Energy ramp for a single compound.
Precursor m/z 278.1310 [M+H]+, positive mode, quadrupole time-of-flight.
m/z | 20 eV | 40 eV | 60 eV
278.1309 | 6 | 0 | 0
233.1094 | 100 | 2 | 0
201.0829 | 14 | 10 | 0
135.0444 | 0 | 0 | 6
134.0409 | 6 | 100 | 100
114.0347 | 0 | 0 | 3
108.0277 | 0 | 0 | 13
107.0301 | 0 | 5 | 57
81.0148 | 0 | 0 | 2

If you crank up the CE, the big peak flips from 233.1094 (C13H14FN2O+) to 134.0409 (C8H5FN+).
Question: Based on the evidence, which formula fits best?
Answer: C14H16FN3O2
Question: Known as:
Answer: (2S,4S)-1-[(3-cyano-4-fluorophenyl)methyl]-4-methoxypyrrolidine-2-carboxamide
Question: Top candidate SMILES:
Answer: COC1CC(C(N)=O)N(Cc2ccc(F)c(C#N)c2)C1
